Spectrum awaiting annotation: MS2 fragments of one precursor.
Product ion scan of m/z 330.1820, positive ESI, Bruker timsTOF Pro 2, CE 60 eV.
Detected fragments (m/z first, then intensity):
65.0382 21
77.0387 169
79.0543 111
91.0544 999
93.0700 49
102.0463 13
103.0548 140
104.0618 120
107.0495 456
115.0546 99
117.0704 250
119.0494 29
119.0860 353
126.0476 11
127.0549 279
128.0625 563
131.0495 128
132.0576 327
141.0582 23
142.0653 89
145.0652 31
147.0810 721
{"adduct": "[M+H]+", "formula": "C18H23N3O3", "smiles": "Cc1nnc(C2CN(CCc3ccc4c(c3)CCO4)CC(C)O2)o1"}
